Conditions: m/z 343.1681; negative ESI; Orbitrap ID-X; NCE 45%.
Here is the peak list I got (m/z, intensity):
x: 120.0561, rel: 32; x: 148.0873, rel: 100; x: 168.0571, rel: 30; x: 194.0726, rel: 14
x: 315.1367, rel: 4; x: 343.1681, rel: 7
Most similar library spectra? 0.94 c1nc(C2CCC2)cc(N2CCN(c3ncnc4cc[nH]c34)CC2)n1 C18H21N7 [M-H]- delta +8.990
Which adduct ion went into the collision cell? [M-H]-
Possible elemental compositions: C22H23F3 (+0.6 ppm), C20H20N6 (+1.3 ppm), C17H21FN6O (-2.1 ppm), C15H30ClFO5 (-3.5 ppm), C11H26ClFN6O3 (+4.3 ppm); 28 CHNOPSFCl formulas within 5 ppm
Give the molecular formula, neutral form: C17H21FN6O
Looking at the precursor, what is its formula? C17H20FN6O-
Library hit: 2-[4-(6-cyclobutylpyrimidin-4-yl)piperazin-1-yl]-5-fluoro-6-methyl-3,4-dihydropyrimidin-4-one
Compound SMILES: Cc1nc(N2CCN(c3cc(C4CCC4)ncn3)CC2)[nH]c(=O)c1F
